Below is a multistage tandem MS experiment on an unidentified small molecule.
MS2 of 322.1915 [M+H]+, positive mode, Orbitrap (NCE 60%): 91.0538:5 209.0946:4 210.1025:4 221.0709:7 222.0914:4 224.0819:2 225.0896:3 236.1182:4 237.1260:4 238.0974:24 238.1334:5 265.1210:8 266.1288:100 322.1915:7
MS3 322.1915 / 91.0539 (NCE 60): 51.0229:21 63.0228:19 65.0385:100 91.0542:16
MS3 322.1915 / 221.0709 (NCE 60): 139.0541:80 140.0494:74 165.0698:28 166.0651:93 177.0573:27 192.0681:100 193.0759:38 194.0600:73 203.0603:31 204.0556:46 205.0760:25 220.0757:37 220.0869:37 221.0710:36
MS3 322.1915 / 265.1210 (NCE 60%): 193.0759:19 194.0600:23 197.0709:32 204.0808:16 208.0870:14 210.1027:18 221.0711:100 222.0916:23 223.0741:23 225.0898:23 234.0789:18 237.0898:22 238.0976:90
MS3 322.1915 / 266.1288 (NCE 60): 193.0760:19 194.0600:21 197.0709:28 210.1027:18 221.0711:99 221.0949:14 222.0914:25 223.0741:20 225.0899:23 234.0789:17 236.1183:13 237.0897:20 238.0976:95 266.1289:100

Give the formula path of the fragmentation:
C20H24N3O+, minus C13H17N3O gives C7H7+
C20H24N3O+, minus C6H15N gives C14H9N2O+
C20H24N3O+, minus C4H9 gives C16H15N3O+
C20H24N3O+, minus C4H8 gives C16H16N3O+
Q: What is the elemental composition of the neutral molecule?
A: C20H23N3O
Q: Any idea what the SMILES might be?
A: CCCCOc1ccc(-c2c(C#N)c(N)nc3c2CCCC3)cc1
